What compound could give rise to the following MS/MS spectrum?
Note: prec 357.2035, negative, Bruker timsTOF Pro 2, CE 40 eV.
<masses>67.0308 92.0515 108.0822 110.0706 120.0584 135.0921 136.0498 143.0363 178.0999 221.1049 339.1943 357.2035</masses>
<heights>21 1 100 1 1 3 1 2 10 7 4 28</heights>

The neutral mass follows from [M-H]- as 357.2035 + 1.0073 = 358.2108 Da.
The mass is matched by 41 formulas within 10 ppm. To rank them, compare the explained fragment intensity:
C17H30N2O6 +1.1 ppm, 99%
C18H26N6O2 -2.6 ppm, 99%
C13H26N8O4 +8.6 ppm, 98%
The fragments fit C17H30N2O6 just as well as C18H26N6O2, but the true formula is C18H26N6O2 (-2.6 ppm, RDBE 9).
Key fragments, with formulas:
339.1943 C18H23N6O-, loss of water (H2O)
221.1049 C10H13N4O2-, loss of C8H12N2
178.0999 C9H12N3O-, loss of C9H13N3O
135.0921 C8H11N2-, loss of C10H14N4O2
67.0308 C3H3N2-, loss of C15H22N4O2
Which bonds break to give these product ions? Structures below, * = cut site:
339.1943 *C1CC(c2nncn2C)CC1CNC(=O)c1ccnn1CC1CCC1
221.1049 *C(=O)NCC1CC(c2nncn2C)CC1O
178.0999 *NC(=O)c1ccnn1CC1CCC1
135.0921 *c1ccnn1CC1CCC1
All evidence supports C18H26N6O2 with the connectivity Cn1cnnc1C1CC(O)C(CNC(=O)c2ccnn2CC2CCC2)C1.
